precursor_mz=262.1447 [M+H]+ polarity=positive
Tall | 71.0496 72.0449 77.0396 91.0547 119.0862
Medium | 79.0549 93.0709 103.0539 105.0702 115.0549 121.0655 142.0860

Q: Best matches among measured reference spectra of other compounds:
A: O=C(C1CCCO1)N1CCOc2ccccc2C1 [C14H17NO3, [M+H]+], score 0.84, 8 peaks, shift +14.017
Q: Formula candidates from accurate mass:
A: C15H19NO3 (+3.6 ppm), C13H16FN5 (-5.9 ppm), C10H20ClN5O (+6.8 ppm), C9H20N5O2P (+7.5 ppm), C8H16FN7O2 (+9.5 ppm); 10 CHNOPSFCl formulas within 10 ppm
Q: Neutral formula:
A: C15H19NO3
Q: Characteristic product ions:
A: 91.0547 = benzyl/tropylium, 77.0396 = phenyl
Q: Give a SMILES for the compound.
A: c1(C)ccc2c(c1)CN(C(=O)C1CCCO1)CCO2
Q: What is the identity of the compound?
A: 7-methyl-4-[(2S)-oxolane-2-carbonyl]-2,3,4,5-tetrahydro-1,4-benzoxazepine
Q: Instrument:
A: Bruker timsTOF Pro 2
Q: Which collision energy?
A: 60 eV
Q: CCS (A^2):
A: 157.4
